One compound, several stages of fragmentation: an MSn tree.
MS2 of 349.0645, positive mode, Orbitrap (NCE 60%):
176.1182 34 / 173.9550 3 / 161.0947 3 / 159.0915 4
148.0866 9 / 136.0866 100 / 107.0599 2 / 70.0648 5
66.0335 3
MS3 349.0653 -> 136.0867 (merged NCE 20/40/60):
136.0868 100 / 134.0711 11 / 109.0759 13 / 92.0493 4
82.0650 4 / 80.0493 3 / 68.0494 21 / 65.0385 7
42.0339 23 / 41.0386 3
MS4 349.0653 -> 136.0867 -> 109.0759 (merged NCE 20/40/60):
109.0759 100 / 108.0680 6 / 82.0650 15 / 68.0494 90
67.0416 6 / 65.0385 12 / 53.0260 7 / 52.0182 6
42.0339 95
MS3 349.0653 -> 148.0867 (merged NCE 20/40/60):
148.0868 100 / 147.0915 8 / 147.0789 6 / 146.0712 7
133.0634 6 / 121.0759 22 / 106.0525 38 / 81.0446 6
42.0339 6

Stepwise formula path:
C15H18BrN4O+ -(C8H8BrNO)-> C7H10N3+ -(CHN)-> C6H9N2+
C15H18BrN4O+ -(C7H8BrNO)-> C8H10N3+
- PRECURSOR_TYPE: [M+H]+
- Formula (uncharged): C15H17BrN4O
- SMILES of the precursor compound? Cc1ncnc(N2CCC(Oc3ccncc3Br)C2)c1C
